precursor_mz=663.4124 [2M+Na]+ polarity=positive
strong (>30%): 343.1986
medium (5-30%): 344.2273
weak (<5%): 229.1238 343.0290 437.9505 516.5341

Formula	C18H28N2O3
Fragments	343.1986 C18H28N2NaO3+
Smiles	COc1ccc(CC(=O)N2CCN(C)CC2C(C)C)cc1OC
Instrument	Bruker timsTOF Pro 2
Collision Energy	20 eV
Ccs	254.1
